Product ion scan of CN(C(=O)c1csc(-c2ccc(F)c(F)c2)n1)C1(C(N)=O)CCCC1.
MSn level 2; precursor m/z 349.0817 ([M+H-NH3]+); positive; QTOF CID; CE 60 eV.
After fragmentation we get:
strong (>30%): 223.9980 [C10H4F2NOS+] 196.0033 [C9H4F2NS+] 152.0313
medium (5-30%): 242.0086 168.9928 164.0315 156.9926
weak (<5%): 198.0180 [C9H6F2NS+] 113.0206 [C6H3F2+] 98.0968 [C6H12N+] 84.9739
